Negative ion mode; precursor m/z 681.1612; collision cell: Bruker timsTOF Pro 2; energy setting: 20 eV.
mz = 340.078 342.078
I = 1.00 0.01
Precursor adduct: [2M-H]-. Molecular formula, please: C14H16FN3O4S. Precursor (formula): C28H31F2N6O8S2-.
